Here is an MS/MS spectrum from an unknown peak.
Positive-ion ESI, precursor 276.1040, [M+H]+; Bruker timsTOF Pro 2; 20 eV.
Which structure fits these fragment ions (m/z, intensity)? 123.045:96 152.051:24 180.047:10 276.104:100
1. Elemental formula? C15H14FNO3
2. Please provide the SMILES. CCc1ccc(C(=O)N2CCOc3cc(F)ccc32)o1
3. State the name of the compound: 4-(5-ethylfuran-2-carbonyl)-7-fluoro-3,4-dihydro-2H-1,4-benzoxazine
